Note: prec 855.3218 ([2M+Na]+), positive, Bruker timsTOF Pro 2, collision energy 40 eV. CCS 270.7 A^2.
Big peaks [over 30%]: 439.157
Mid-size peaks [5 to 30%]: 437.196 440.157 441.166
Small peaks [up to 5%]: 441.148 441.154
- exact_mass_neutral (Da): 416.1671
- Predicted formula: C24H24N4OS
